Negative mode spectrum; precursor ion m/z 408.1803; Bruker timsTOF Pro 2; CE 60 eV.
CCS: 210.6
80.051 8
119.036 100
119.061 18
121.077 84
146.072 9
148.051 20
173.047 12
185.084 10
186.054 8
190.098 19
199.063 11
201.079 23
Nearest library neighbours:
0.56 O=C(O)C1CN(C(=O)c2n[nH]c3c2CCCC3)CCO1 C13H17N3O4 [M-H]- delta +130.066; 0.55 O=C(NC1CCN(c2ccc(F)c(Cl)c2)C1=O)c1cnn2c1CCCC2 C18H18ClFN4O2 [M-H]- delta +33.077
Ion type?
[M-H]-
State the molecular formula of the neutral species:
C20H23N7O3
Annotated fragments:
201.079 C10H9N4O-, 121.077 C7H9N2-, 119.036 C5H3N4-
What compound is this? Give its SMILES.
COC1(c2nc(-c3cnccn3)no2)CCN(C(=O)c2[nH]nc3c2CCCC3)CC1
